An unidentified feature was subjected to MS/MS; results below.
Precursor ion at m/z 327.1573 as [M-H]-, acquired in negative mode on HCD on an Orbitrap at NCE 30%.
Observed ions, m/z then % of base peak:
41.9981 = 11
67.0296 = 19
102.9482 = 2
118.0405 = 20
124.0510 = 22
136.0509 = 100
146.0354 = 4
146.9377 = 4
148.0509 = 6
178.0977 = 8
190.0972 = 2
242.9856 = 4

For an [M-H]- ion, the uncharged species has mass 327.1573 + 1.0073 = 328.1646 Da.
Against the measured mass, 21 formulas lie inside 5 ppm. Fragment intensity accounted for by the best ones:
C16H20N6O2 -0.6 ppm, 95%
C13H24ClF3N4 +1.3 ppm, 80%
C11H20F4N6O +3.4 ppm, 83%
C13H21FN6O3 -4.1 ppm, 95%
Parsimony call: C16H20N6O2 (-0.6 ppm, RDBE 10) beats C13H21FN6O3, which covers the fragments equally but needs more heteroatom kinds.
Working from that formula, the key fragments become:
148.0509 C7H6N3O-, loss of C9H13N3O
146.0354 C7H4N3O-, loss of C9H15N3O
124.0510 C5H6N3O-, loss of C11H13N3O
118.0405 C6H4N3-, loss of C10H15N3O2
67.0296 C3H3N2-, loss of C13H16N4O2
41.9981 CNO-, loss of C15H19N5O; cyanate
What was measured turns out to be CNC(=O)c1ccn(C2CCCN(c3ccncc3C(N)=O)C2)n1, i.e. C16H20N6O2.
